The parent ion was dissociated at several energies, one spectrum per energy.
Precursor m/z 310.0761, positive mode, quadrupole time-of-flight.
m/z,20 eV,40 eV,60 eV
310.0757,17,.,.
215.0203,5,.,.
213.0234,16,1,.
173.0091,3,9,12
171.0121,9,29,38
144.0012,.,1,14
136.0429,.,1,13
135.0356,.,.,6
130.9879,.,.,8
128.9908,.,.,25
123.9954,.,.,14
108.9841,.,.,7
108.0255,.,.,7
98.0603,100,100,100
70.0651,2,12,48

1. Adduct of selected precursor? [M+H]+
2. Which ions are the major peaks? 213.0234 C9H7ClFN2O+; 171.0121 C7H5ClFN2+; 136.0429 C7H5FN2+; 128.9908 C6H3ClF+; 98.0603 C5H8NO+; 70.0651 C4H8N+
3. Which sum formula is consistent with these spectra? C14H13ClFN3O2
4. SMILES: O=C1CCCC(Cc2nc(-c3cccc(Cl)c3F)no2)N1
